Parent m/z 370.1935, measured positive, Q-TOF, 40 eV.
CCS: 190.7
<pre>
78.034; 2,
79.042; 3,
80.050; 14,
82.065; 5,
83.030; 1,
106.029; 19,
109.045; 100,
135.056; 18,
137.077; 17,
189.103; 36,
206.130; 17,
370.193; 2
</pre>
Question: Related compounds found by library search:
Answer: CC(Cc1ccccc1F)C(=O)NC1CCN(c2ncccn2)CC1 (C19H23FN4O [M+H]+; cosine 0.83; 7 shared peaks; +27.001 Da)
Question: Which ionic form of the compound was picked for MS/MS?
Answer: [M+H]+
Question: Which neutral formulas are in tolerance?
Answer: C21H24FN3O2 (+2.6 ppm), C11H22F3N9O2 (+3.7 ppm), C11H28FN9S2 (-8.4 ppm), C14H29FN3O5P (+9.0 ppm); 50 CHNOPSFCl formulas within 10 ppm
Question: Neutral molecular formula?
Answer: C21H24FN3O2
Question: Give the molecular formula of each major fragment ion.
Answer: 137.077 C9H10F+; 135.056 C7H7N2O+; 109.045 C7H6F+; 106.029 C6H4NO+; 82.065 C5H8N+; 80.050 C5H6N+; 79.042 C5H5N+
Question: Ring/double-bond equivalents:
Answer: 11
Question: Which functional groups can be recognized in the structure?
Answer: amide; benzene ring; pyridine; piperidine; aryl fluoride
Question: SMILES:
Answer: CC(Cc1ccccc1F)C(=O)NC1CCN(C(=O)c2ccncc2)CC1
